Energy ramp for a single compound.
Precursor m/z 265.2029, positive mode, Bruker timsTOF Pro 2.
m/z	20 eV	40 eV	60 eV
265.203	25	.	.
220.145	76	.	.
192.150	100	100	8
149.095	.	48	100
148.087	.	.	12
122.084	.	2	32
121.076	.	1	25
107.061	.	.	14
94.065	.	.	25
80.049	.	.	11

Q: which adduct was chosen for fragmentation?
[M+H]+
Exercise: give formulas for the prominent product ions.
220.145 C12H18N3O+; 192.150 C11H18N3+; 148.087 C8H10N3+; 122.084 C7H10N2+; 121.076 C7H9N2+; 107.061 C6H7N2+
Write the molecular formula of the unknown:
C14H24N4O
What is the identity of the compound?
2-{[4,6-dimethyl-5-(2-methylpropyl)pyrimidin-2-yl]amino}-N-ethylacetamide
Structure, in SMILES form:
CCNC(=O)CNc1nc(C)c(CC(C)C)c(C)n1
